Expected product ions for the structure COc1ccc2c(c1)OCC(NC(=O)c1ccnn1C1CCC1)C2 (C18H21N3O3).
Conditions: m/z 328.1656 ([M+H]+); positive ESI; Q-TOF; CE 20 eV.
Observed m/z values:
328.166, 639 (C18H22N3O3+) | 286.119, 242 (C15H16N3O3+) | 274.119, 1000 (C14H16N3O3+) | 217.123, 209 | 191.107, 39 | 175.076, 73 (C11H11O2+) |
163.076, 403 (C10H11O2+)
